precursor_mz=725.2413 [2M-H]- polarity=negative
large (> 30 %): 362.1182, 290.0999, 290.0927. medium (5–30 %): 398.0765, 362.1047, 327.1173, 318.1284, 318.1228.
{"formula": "C17H21N3O4S", "fragments": "362.1182 C17H20N3O4S-; 318.1284 C16H20N3O2S-", "smiles": "CCn1cc(S(=O)(=O)N2CCN(c3ccccc3)CC2)cc1C(=O)O", "instrument": "Bruker timsTOF Pro 2", "collision_energy": "stepped 20/40/60 eV", "ccs": "261.5"}
